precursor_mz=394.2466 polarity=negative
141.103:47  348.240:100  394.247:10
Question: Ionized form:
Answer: [M+HCOO]-
Question: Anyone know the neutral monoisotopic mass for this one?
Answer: 349.2478
Question: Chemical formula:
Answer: C18H31N5O2
Question: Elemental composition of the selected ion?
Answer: C19H32N5O4-
Question: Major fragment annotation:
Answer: 348.240 C18H30N5O2-; 141.103 C7H13N2O-
Question: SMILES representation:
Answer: CNC(=O)C1CCCN(C(=O)NC(C)c2cn(C(C)(C)C)nc2C)C1
Question: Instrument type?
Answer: Bruker timsTOF Pro 2
Question: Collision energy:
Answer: 20 eV
Question: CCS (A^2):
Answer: 198.0
